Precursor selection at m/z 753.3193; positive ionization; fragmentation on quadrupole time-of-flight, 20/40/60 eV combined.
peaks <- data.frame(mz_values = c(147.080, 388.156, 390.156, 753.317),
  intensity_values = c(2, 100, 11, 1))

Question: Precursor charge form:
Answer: [2M+Na]+
Question: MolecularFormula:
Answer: C19H27NO4S
Question: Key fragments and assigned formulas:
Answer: 388.156 C19H27NNaO4S+
Question: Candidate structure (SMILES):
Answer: CC1(C)CN(S(=O)(=O)CCc2ccc3c(c2)CCO3)C1C1CCCO1
